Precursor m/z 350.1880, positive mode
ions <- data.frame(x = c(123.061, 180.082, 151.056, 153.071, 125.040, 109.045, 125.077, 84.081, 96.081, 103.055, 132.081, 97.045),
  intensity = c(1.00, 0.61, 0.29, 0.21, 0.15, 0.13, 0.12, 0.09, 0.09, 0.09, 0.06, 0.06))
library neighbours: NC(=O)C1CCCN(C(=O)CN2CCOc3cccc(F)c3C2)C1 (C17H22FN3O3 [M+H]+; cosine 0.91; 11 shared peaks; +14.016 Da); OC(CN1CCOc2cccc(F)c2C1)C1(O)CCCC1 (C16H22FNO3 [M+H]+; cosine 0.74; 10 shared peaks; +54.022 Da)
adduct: [M+H]+
formula: C18H24FN3O3
fragments: 180.082 C10H11FNO+, 151.056 C9H8FO+, 123.061 C8H8F+
groups: amide; tertiary amine; benzene ring; piperidine; aryl fluoride
smiles: C1CCC(NC(C)=O)CN1C(=O)CN1CCOc2cccc(F)c2C1
instrument: Bruker timsTOF Pro 2
collision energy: 60 eV
ccs: 178.2
